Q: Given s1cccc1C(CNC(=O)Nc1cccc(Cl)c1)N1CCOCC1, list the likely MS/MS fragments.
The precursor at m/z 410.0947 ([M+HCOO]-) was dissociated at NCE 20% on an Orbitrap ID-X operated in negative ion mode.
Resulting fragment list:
mass/charge: 41.9980,44.9977,126.0108,169.0164,364.0881
abundance: 0.27,0.07,0.62,0.51,1.00
annotation: CNO-,-,-,-,C17H19ClN3O2S-
